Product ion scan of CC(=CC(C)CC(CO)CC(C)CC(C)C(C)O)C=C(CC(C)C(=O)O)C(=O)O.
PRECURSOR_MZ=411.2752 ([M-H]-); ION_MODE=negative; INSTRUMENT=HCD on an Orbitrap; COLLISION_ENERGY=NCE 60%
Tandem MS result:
41.003  27, 43.019  14, 55.018  8, 57.034  33, 71.050  100, 73.029  21, 83.050  14, 111.081  8, 113.097  7, 125.097  10, 137.097  8, 139.113  8, 277.252  14
